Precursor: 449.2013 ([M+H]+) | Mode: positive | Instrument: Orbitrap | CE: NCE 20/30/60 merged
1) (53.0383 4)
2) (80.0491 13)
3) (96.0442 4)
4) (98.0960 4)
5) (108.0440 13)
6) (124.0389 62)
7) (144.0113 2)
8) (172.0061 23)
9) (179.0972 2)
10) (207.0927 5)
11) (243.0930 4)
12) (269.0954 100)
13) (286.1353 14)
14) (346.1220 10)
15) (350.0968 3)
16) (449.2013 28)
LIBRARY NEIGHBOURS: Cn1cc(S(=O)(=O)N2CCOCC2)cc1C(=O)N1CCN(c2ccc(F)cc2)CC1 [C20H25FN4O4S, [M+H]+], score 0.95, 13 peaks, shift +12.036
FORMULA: C22H29FN4O3S
FRAGMENTS: 286.1353 C16H17FN3O+; 269.0954 C12H17N2O3S+; 207.0927 C11H12FN2O+; 172.0061 C6H6NO3S+; 108.0440 C6H6NO+; 98.0960 C6H12N+; 96.0442 C5H6NO+; 80.0491 C5H6N+
SMILES: CC1CCN(S(=O)(=O)c2cc(C(=O)N3CCN(c4ccccc4F)CC3)n(C)c2)CC1
NAME: 1-(2-FLUOROPHENYL)-4-{1-METHYL-4-[(4-METHYLPIPERIDIN-1-YL)SULFONYL]-1H-PYRROLE-2-CARBONYL}PIPERAZINE
